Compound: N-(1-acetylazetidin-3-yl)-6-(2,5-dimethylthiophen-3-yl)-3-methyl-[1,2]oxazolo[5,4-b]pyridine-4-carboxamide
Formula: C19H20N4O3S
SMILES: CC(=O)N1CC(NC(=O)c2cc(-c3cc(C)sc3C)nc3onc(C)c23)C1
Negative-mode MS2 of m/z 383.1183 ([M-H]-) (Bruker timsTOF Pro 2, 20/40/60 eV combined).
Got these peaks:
383.119:100[C19H19N4O3S-] 202.034:53 312.081:45[C16H14N3O2S-] 243.060:28[C13H11N2OS-] 216.049:16 285.070:11[C15H13N2O2S-] 353.108:7[C18H17N4O2S-] 169.053:3 271.054:3[C14H11N2O2S-] 356.108:2[C18H18N3O3S-]
Collision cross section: 200.2
